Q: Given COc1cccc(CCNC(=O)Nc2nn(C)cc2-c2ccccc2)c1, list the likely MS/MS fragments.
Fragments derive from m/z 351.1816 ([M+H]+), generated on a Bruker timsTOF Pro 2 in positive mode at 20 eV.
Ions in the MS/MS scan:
| m/z | rel. int. |
|---|---|
| 351.182 | 100 |
| 135.081 | 42 |
| 152.108 | 35 |
| 174.103 | 18 |
| 200.082 | 17 |
| 217.108 | 4 |
